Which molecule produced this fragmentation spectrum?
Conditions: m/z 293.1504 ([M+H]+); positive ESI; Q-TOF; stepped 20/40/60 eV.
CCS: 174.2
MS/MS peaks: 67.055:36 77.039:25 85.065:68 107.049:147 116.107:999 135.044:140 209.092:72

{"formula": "C15H20N2O4", "smiles": "CN(C(=O)NCc1ccc(C(=O)O)cc1)C1CCOCC1"}
